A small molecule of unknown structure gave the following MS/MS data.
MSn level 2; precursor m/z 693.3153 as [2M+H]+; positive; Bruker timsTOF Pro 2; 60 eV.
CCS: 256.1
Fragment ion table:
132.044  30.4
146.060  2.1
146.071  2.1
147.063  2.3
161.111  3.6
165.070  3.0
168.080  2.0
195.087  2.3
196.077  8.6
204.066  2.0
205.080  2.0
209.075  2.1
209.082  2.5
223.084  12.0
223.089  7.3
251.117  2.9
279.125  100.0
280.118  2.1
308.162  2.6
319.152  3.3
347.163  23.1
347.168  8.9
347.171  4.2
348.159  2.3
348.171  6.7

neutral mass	346.1542
precursor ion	C38H37N12O2+
fragments	347.163 C19H19N6O+; 279.125 C16H15N4O+; 132.044 C8H6NO+
formula	C19H18N6O
rdbe	14
smiles	CCn1nnc2cc(C(=O)Nc3cccc(Cn4ccnc4)c3)ccc21
